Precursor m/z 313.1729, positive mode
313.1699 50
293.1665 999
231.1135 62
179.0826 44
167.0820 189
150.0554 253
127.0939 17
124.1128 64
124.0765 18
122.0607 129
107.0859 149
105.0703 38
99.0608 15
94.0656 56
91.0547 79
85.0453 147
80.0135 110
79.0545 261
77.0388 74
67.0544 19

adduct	[M+H]+
formula	C16H22F2N2O2
precursor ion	C16H23F2N2O2+
smiles	O=C(NCCC1CCC(F)(F)CC1)c1onc2c1CCCC2
name	N-[2-(4,4-difluorocyclohexyl)ethyl]-4,5,6,7-tetrahydro-2,1-benzoxazole-3-carboxamide
instrument	Bruker timsTOF Pro 2
collision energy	stepped 20/40/60 eV
ccs	178.9
